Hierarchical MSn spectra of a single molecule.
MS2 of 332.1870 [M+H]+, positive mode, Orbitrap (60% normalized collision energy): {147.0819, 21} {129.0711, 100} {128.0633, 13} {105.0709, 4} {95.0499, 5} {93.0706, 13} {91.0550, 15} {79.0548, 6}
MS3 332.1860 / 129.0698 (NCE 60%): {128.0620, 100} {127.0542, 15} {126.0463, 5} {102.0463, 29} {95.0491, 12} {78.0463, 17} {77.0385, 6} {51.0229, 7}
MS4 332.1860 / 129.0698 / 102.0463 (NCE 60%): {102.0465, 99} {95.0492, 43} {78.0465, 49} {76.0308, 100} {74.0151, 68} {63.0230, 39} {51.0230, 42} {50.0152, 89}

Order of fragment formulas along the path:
C19H26NO4+, minus C9H17NO4 gives C10H9+, minus C2H3 gives C8H6+
Formula	C19H25NO4
Smiles	C1(NC(=O)c2ccccc2C(C)C)CCOC2(C1)CC(C(=O)O)C2
